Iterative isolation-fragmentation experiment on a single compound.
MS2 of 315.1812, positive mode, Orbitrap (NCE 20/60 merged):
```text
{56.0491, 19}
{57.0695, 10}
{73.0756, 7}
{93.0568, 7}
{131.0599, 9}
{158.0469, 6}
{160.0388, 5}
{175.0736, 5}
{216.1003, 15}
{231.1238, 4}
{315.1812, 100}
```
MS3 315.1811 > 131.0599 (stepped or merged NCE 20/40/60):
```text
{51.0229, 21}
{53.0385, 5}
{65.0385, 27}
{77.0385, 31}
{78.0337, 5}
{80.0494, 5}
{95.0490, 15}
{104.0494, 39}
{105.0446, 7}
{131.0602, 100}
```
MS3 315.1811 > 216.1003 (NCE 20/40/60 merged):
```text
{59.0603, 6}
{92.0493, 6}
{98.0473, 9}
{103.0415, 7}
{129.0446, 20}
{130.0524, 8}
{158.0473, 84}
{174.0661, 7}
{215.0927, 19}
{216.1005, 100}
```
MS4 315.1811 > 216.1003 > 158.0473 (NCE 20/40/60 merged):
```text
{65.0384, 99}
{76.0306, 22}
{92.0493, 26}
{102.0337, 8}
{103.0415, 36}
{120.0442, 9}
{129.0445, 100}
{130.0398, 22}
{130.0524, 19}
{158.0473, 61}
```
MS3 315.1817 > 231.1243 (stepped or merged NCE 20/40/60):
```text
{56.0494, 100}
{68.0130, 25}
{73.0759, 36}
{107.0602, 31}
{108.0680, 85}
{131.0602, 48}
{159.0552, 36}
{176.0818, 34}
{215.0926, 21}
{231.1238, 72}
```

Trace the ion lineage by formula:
C17H23N4O2+ -(C9H16N2O2)-> C8H7N2+
C17H23N4O2+ -(C6H11O)-> C11H12N4O+ -(C2H6N2)-> C9H6N2O+
C17H23N4O2+ -(C5H8O)-> C12H15N4O+
1. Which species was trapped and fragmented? [M+H]+
2. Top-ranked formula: C17H22N4O2
3. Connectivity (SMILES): COc1cc(Nc2ccc(NC(=O)CC(C)C)cc2)nc(C)n1
